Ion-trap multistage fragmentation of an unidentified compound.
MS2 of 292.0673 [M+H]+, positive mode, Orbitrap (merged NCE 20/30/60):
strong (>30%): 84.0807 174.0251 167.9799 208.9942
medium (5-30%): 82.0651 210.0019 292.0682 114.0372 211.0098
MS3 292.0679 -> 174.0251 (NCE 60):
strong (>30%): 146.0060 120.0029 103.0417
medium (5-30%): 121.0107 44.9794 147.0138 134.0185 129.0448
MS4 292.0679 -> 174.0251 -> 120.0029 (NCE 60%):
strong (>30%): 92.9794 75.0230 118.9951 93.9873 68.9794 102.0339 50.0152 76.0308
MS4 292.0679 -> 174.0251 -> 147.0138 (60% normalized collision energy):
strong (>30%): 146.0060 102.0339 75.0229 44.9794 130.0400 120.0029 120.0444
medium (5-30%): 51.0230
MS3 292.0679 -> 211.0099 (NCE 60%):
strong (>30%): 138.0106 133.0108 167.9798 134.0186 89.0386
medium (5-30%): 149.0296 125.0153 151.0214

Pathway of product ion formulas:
C14H15ClN3S+ -(C5H9ClN)-> C9H6N2S+ -(C2H2N2)-> C7H4S+
C14H15ClN3S+ -(C5H9ClN)-> C9H6N2S+ -(CHN)-> C8H5NS+
C14H15ClN3S+ -(C5H7N)-> C9H8ClN2S+
{"formula": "C14H14ClN3S", "smiles": "Clc1ccc(-c2csc(NN=C3CCCC3)n2)cc1", "name": "CPTH2"}
